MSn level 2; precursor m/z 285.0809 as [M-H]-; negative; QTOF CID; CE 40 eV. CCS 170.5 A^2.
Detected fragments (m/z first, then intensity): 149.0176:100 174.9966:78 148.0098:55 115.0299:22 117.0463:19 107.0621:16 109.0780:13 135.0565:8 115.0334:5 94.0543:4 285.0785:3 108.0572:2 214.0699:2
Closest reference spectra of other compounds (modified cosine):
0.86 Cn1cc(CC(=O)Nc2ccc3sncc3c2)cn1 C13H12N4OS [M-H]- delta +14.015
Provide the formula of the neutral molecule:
C14H14N4OS
Q: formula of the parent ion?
C14H13N4OS-
Which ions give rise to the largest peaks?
174.9966 C8H3N2OS-, 149.0176 C7H5N2S-, 148.0098 C7H4N2S-
Structure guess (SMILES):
s1ncc2cc(NC(=O)Cc3c(C)n[nH]c3C)ccc12
